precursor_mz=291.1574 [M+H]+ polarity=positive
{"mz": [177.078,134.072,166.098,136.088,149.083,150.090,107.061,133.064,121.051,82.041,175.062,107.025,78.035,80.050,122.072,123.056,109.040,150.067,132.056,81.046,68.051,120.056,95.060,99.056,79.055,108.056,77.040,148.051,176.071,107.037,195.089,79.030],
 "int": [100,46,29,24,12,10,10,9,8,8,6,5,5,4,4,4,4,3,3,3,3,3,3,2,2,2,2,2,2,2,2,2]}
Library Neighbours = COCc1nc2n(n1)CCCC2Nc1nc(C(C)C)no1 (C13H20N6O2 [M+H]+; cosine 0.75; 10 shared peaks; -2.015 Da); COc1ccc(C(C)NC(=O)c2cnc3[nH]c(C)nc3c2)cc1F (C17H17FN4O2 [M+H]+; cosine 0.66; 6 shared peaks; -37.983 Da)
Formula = C13H18N6O2
Fragments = 166.098 C8H12N3O+; 149.083 C7H9N4+; 136.088 C7H10N3+; 134.072 C7H8N3+; 107.061 C6H7N2+
Smiles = COCc1nc2n(n1)CCCC2Nc1nc(C2CC2)no1
Instrument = Bruker timsTOF Pro 2
Collision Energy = 40 eV
Ccs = 165.3
